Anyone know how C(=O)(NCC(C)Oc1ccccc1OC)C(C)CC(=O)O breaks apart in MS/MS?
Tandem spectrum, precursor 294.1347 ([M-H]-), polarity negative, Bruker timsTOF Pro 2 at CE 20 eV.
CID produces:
123.046 100 <C7H7O2->
170.082 56 <C8H12NO3->
108.022 28 <C6H4O2->
294.135 23 <C15H20NO5->
276.124 12 <C15H18NO4->
152.072 6 <C8H10NO2->
CCS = 173.9
